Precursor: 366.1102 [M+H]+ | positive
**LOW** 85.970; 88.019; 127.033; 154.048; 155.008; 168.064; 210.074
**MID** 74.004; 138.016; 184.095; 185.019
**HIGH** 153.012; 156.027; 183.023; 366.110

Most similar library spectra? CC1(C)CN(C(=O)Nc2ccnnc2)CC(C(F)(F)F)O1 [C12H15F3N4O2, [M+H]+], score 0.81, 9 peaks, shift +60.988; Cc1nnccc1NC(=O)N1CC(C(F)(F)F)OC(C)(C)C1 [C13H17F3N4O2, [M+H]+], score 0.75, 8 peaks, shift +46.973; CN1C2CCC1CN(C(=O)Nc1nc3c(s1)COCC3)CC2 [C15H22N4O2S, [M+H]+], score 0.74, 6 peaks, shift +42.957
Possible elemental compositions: C14H18F3N3O3S (+2.3 ppm), C11H23Cl2F2N5S (+2.7 ppm), C22H17F2NS (-5.6 ppm), C21H16FNO4 (-9.3 ppm); 112 CHNOPSFCl formulas within 10 ppm
Neutral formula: C14H18F3N3O3S
Which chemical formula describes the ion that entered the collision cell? C14H19F3N3O3S+
Identified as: 2,2-dimethyl-N-{4H,6H,7H-pyrano[4,3-d][1,3]thiazol-2-yl}-6-(trifluoromethyl)morpholine-4-carboxamide
Write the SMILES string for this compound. CC1(C)CN(C(=O)Nc2nc3c(s2)COCC3)CC(C(F)(F)F)O1
Which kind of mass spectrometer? Bruker timsTOF Pro 2
CE: stepped 20/40/60 eV
CCS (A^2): 184.1
